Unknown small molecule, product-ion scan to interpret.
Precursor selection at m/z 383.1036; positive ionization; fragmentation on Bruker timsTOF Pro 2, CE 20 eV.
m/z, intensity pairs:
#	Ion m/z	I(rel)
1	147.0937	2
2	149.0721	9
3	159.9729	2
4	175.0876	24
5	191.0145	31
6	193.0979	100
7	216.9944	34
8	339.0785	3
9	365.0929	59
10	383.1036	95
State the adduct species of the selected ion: [M+H]+. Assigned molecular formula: C17H20Cl2N4O2. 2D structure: CC1Cc2c(nn(C)c2C(=O)N(C)Cc2ncc(Cl)cc2Cl)C(C)O1.
